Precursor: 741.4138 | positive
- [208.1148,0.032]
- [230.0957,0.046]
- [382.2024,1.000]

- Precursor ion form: [2M+Na]+
- Exact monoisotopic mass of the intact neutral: 359.2121
- Neutral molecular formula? C19H26FN5O
- Which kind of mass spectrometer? Bruker timsTOF Pro 2
- CE: 20/40/60 eV combined
- CCS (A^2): 275.3
